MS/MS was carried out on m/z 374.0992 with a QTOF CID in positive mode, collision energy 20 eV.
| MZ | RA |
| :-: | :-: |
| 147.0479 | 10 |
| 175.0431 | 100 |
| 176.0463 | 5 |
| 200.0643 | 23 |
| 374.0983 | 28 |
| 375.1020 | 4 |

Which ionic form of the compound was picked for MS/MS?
[M+H]+
Name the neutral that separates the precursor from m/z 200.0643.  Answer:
C7H10O3S
Identify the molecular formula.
C17H21ClFNO3S
Ring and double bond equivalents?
7
Deduced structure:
Cc1c(F)cc(Cl)c2c1CCCN2C(=O)CC1CCCS(=O)(=O)C1
